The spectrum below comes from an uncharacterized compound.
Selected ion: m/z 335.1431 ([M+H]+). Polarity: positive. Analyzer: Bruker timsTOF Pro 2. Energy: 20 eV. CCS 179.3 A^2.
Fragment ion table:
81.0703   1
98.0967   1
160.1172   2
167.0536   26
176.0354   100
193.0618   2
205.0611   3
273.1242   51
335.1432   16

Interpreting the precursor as [M+H]+ gives M = 335.1431 - 1.0073, i.e. 334.1358 Da.
Mass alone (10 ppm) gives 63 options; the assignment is C17H22N2O3S, error +2.1 ppm, RDBE 8.
What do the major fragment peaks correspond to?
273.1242 C15H17N2O3+, loss of C2H6S
205.0611 C10H9N2O3+, loss of C7H14S
176.0354 C9H6NO3+, loss of C8H17NS
167.0536 C9H11OS+, loss of C8H12N2O2
Annotated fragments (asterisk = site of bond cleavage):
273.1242 *C1CCCCN(C(=O)c2ccc3c(c2)OCC(=O)N3)C1
176.0354 *C(=O)c1ccc2c(c1)OCC(=O)N2
Formula C17H22N2O3S - structure CCSC1CCCCN(C(=O)c2ccc3c(c2)OCC(=O)N3)C1.
This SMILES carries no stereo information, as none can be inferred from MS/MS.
